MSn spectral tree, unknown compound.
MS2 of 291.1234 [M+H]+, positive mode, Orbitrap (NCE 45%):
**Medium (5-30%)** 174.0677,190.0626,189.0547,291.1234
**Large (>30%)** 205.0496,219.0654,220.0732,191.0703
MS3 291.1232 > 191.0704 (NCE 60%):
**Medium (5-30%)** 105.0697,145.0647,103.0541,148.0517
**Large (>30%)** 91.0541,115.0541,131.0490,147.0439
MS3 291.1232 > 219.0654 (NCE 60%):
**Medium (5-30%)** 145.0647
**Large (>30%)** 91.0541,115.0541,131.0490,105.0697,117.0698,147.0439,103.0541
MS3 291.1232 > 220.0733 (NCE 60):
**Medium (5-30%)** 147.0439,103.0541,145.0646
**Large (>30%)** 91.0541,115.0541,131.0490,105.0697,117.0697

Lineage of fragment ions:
C16H19O5+ -(C5H8O2)-> C11H11O3+
C16H19O5+ -(C4H8O)-> C12H11O4+
C16H19O5+ -(C4H7O)-> C12H12O4+
formula	C16H18O5
np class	Shikimates and Phenylpropanoids > Coumarins
name	(-)-Toddanol
smiles	C=C(C)C(O)Cc1c(OC)cc2oc(=O)ccc2c1OC
main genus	Toddalia
